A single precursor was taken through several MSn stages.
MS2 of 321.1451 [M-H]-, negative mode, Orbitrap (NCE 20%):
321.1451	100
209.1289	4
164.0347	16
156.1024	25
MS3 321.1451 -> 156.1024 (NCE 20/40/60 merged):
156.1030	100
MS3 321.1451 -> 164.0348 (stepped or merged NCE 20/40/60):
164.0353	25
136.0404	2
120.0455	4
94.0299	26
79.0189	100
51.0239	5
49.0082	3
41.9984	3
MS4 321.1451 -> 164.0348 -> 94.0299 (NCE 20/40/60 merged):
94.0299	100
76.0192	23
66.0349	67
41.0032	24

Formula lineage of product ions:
C16H21N2O5- -(C8H7NO3)-> C8H14NO2-
C16H21N2O5- -(C8H15NO2)-> C8H6NO3- -(C3H2O2)-> C5H4NO-
Formula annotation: C16H22N2O5. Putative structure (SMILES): c1(C(=O)NC(C)C(=O)N2CCCC(CCC(=O)O)C2)ccco1.
